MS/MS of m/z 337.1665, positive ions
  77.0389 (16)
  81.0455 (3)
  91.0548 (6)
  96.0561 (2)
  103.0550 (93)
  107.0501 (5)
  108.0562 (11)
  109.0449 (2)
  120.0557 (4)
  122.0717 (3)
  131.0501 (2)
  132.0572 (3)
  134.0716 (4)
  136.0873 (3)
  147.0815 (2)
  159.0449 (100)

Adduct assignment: [M+H]+
Determine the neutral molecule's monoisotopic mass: 336.1586
Deduce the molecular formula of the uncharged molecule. C19H20N4O2
Candidate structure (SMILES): n1ncccc1N1CCCN(C(=O)c2cc3cccc(C)c3o2)CC1
Which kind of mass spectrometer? Bruker timsTOF Pro 2
Collision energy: 60 eV
Collision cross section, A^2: 176.8
